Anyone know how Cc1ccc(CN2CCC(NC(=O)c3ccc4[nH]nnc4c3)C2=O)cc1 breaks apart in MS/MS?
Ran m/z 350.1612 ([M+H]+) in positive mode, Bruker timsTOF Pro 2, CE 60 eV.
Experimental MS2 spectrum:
77.040:14 79.055:18 90.035:76 103.055:12 105.071:100 118.030:69 146.036:17
Ion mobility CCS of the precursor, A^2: 191.9
